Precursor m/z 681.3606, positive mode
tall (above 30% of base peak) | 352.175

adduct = [2M+Na]+
neutral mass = 329.1852
formula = C17H23N5O2
fragments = 352.175 C17H23N5NaO2+
instrument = Bruker timsTOF Pro 2
collision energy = 40 eV
ccs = 253.3
